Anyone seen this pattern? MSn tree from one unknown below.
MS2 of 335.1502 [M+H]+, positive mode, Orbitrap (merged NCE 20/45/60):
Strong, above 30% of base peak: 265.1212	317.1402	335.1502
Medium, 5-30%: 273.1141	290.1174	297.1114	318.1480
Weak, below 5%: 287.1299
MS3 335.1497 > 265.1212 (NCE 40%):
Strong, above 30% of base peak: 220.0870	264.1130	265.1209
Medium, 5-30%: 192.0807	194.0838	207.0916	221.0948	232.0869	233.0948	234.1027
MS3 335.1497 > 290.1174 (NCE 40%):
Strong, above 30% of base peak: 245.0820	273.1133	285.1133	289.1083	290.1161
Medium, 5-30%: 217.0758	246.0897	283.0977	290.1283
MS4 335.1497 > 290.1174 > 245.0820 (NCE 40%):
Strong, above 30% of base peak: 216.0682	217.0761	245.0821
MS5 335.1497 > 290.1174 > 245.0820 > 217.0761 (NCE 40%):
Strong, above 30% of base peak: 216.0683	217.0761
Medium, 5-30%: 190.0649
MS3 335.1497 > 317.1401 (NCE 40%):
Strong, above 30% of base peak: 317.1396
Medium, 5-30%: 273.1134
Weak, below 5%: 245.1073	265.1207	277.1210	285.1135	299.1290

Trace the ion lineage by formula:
C19H19N4O2+ -(H2O)-> C19H17N4O+
1. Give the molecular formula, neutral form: C19H18N4O2
2. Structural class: Indanes
3. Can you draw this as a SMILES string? OCCn1cc(-c2ccc3c(c2)CCC3=NO)c(-c2ccncc2)n1
